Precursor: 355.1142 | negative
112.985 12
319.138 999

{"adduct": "[M+Cl]-", "candidate_formulas": "C16H18F2N4O (-0.2 ppm), C12H25N4O2PS (+3.8 ppm), C9H15F3N10 (+4.6 ppm); 19 CHNOPSFCl formulas within 5 ppm", "formula": "C16H18F2N4O", "neutral_losses": "ClH (hydrogen chloride) to 319.138", "smiles": "O=C(CCC1CCNC1)Nc1cc(-c2cc(F)cc(F)c2)[nH]n1", "instrument": "Orbitrap ID-X", "collision_energy": "NCE 20%"}
